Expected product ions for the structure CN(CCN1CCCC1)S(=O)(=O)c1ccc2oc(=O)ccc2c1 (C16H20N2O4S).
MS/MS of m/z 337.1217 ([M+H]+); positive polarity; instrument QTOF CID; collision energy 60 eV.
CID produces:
TALL, above 30% of base peak | 117.0343 [C8H5O+]; 98.0970 [C6H12N+]; 89.0391; 84.0812 [C5H10N+]
MEDIUM, 5-30% | 161.0239; 145.0292 [C9H5O2+]; 133.0292
